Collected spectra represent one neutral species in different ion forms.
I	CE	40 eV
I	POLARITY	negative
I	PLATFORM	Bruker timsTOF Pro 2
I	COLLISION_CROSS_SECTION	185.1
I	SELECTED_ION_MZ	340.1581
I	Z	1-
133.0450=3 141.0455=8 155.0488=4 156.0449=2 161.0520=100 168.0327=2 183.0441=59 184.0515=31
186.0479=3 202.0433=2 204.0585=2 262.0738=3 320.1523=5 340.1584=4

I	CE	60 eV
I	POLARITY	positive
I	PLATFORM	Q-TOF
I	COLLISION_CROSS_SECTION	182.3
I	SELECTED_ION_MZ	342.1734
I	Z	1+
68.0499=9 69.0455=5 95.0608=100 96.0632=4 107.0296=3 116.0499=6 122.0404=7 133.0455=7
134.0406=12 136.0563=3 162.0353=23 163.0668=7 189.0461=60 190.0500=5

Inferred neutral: 341.1654 from 340.1581 as [M-H]-, 341.1661 from 342.1734 as [M+H]+
Provide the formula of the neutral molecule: C18H20FN5O
Which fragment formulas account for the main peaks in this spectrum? from the [M-H]- precursor, 320.1523 C18H18N5O-; 184.0515 C10H6N3O-; 183.0441 C10H5N3O-; 161.0520 C9H6FN2-; 141.0455 C9H5N2-
Structure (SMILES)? CC(NC(=O)c1c[nH]nc1-c1ccccc1F)c1cnn(C(C)C)c1
